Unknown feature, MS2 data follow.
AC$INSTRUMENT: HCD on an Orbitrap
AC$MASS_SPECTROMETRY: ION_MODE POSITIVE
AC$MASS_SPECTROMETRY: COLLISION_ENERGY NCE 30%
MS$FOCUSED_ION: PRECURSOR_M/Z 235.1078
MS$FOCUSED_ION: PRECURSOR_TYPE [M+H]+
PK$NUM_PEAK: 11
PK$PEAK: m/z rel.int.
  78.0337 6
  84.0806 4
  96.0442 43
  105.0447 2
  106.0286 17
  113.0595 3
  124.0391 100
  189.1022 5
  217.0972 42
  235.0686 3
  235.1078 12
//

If [M+H]+ is correct, the neutral compound is 235.1078 - 1.0073 = 234.1005 Da.
We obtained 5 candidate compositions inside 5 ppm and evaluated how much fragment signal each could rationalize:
C12H14N2O3 +0.3 ppm, 100%
C9H15FN2O4 -4.5 ppm, 23%
C6H15N6O2P +4.8 ppm, 70%
The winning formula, C12H14N2O3, shows a +0.3 ppm deviation and RDBE 7.
Main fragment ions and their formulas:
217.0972 C12H13N2O2+, loss of water (H2O)
189.1022 C11H13N2O+, loss of formic acid (or H2O + CO) (CH2O2)
124.0391 C6H6NO2+, loss of C6H9NO
106.0286 C6H4NO+, loss of C6H11NO2
96.0442 C5H6NO+, loss of C7H9NO2
84.0806 C5H10N+, loss of C7H5NO3; tetrahydropyridinium (piperidine type)
78.0337 C5H4N+, loss of C7H11NO3
Annotation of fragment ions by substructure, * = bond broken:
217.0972 *C(=O)C1CCCN(C(=O)c2ccccn2)C1
189.1022 *C1CCCN(C(=O)c2ccccn2)C1
106.0286 *C(=O)c1ccccn1
84.0806 *C1CCCN(*)C1
Result: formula C12H14N2O3, SMILES O=C(O)C1CCCN(C(=O)c2ccccn2)C1
